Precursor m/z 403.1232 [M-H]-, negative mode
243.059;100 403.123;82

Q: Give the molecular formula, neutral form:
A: C22H20N4O2S
Q: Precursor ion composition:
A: C22H19N4O2S-
Q: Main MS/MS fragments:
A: 243.059 C13H11N2OS-
Q: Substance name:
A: N-[4-(3-Acetyl-1-phenyl-5-thiophen-2-yl-1,5-dihydro-[1,2,4]triazol-4-yl)-phenyl]-acetamide
Q: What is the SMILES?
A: CC(=O)Nc1ccc(N2C(C(C)=O)=NN(c3ccccc3)C2c2cccs2)cc1
Q: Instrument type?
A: Orbitrap ID-X
Q: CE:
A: stepped or merged NCE 20/45/60
